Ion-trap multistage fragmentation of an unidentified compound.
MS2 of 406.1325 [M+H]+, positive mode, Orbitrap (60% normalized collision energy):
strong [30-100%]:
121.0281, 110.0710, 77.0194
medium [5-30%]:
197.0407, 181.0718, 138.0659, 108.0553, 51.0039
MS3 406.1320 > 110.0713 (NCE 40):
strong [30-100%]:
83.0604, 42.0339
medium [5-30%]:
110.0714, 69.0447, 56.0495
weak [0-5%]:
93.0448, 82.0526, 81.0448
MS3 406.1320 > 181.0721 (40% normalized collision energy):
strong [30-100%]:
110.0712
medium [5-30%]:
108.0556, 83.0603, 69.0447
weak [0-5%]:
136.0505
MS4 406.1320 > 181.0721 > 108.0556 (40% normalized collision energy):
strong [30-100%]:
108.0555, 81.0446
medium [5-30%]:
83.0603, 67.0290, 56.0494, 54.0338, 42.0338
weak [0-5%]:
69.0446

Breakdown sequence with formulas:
C18H18F2N5O4+ -(C13H10F2N2O4)-> C5H8N3+
C18H18F2N5O4+ -(C11H9F2NO2)-> C7H9N4O2+ -(C2H3NO2)-> C5H6N3+
FORMULA: C18H17F2N5O4
SMILES: Cn1ccnc1C1(CNC(=O)c2ccc(OC3CC3(F)F)cc2)NC(=O)NC1=O
